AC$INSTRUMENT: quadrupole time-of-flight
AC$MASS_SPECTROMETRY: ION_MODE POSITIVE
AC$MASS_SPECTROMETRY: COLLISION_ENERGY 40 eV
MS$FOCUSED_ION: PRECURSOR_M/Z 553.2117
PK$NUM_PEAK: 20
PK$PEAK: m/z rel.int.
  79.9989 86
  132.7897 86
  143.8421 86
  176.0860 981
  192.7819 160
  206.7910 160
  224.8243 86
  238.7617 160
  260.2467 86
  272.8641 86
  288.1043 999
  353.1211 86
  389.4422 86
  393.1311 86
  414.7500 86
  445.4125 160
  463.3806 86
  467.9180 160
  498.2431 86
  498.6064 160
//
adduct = [2M+Na]+
neutral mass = 265.1114
formula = C14H16FNO3
